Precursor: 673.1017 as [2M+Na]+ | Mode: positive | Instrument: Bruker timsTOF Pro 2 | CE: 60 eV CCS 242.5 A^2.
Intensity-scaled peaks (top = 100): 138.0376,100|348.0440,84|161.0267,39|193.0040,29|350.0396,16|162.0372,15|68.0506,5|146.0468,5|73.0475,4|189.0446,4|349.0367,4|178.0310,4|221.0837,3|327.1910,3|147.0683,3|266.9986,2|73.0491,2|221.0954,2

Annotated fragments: 193.0040 C6H6N2NaO2S+; 138.0376 C7H8NS+
Deduce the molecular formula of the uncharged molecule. C13H15N3O3S2
Degrees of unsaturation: 8
What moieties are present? thiazole
Structure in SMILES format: O=S(=O)(Cc1csc(C2CC2)n1)Cc1noc(C2CC2)n1
